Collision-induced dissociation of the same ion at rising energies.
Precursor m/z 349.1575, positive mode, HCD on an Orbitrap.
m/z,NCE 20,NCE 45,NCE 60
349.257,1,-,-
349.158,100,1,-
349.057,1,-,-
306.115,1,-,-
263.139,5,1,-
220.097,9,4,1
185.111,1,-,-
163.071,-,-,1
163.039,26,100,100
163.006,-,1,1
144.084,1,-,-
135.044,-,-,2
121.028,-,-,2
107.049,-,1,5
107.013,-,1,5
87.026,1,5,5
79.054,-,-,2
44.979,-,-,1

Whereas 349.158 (C18H25N2O3S+) is the most intense fragment under gentle conditions, 163.039 (C9H7O3+) prevails under harsh ones.
Question: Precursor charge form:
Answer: [M+H]+
Question: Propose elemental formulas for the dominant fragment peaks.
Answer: 163.039 C9H7O3+
Question: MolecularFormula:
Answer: C18H24N2O3S
Question: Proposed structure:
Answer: O=C(c1cccc2c1OCCO2)N1CCCN(C2CCSC2)CC1
